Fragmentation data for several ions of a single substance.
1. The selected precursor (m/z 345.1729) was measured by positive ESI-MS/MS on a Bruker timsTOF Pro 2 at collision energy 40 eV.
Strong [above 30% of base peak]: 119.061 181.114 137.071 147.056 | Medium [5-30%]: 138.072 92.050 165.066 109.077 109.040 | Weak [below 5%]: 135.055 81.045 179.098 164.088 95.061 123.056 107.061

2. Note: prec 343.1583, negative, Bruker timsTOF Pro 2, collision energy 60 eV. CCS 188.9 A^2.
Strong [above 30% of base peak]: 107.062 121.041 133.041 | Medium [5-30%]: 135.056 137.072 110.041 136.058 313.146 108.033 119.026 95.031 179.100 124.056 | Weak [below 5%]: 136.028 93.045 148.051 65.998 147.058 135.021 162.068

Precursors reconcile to 344.1656 from 345.1729 as [M+H]+, 344.1656 from 343.1583 as [M-H]-.
Question: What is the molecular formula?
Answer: C18H21FN4O2
Question: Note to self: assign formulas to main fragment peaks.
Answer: from the [M-H]- precursor, 137.072 C7H9N2O-; 135.056 C7H7N2O-; 133.041 C7H5N2O-; 121.041 C6H5N2O-; 110.041 C6H5FN-
Question: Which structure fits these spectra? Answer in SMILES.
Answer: O=C(c1c[nH]nc1C1CCOC1)N1CCN(c2ccc(F)cc2)CC1
